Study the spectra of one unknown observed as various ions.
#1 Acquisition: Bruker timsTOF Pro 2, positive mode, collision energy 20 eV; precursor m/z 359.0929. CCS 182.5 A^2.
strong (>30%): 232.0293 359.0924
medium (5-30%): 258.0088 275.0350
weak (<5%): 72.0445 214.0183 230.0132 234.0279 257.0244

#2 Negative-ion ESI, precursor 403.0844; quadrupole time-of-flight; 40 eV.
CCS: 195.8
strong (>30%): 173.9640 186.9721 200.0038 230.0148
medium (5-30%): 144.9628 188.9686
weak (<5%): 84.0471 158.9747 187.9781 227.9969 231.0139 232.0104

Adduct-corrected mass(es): 358.0856 from 359.0929 as [M+H]+; 358.0862 from 403.0844 as [M+HCOO]-.
Identify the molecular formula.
C16H20Cl2N2O3
Label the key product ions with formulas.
from the [M+H]+ precursor, 275.0350 C11H13Cl2N2O2+, 258.0088 C11H10Cl2NO2+, 232.0293 C10H12Cl2NO+
Suggested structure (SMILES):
C1CC(NC(=O)N2CCOC(c3ccc(Cl)c(Cl)c3)C2)CCO1
